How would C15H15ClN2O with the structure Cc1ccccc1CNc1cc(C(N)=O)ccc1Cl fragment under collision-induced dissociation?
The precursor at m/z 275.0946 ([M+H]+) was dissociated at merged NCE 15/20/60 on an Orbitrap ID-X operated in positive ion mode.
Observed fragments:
S [>30%]: m/z 105.070 [C8H9+]
M [5-30%]: m/z 79.054 [C6H7+] / 95.049 / 103.055 [C8H7+] / 183.032 [C8H8ClN2O+]
W [<5%]: m/z 275.096 [C15H16ClN2O+]
